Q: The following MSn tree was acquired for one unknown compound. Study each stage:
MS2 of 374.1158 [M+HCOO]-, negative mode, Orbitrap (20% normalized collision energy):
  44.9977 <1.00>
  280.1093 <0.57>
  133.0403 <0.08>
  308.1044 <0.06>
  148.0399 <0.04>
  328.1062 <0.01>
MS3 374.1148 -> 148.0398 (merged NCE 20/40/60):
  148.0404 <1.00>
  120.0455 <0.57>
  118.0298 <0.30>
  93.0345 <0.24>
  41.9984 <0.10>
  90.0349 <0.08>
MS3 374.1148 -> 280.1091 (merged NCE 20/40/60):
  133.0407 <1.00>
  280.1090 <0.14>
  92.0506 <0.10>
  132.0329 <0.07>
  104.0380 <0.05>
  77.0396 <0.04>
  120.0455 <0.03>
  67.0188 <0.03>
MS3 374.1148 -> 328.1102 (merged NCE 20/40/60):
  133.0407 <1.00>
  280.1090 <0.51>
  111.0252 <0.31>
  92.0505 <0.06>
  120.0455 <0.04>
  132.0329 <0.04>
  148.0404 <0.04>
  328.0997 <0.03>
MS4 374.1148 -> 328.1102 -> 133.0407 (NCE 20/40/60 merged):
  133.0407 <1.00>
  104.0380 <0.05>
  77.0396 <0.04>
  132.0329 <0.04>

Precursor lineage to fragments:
C18H17FN3O5- -(C10H11FN2O3)-> C8H6NO2-
C18H17FN3O5- -(C2H3FO3)-> C16H14N3O2-
C18H17FN3O5- -(CH2O2)-> C17H15FN3O3- -(C10H10FNO2)-> C7H5N2O-
Formula: C17H16FN3O3
Smiles: O=C(COc1ccccc1F)NCCn1cc(-c2ccoc2)cn1
